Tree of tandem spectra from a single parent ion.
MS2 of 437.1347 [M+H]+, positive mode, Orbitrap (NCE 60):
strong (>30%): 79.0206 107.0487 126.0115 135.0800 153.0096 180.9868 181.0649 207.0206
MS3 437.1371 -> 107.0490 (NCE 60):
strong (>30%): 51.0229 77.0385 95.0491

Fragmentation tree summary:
C22H26ClO7+ -(C15H19ClO6)-> C7H7O+
Question: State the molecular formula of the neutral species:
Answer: C22H25ClO7
Question: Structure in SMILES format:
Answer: CCOc1ccc(Cc2cc(C34OCC(CO)(O3)C(O)C(O)C4O)ccc2Cl)cc1
Question: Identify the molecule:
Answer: Ertugliflozin
